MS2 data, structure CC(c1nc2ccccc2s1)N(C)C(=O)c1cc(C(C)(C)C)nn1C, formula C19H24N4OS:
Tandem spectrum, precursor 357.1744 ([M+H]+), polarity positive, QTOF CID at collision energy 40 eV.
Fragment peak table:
- 30-100%: 162.0379, 165.1029
- 5-30%: 109.0113
- 0-5%: 140.0826, 196.1450
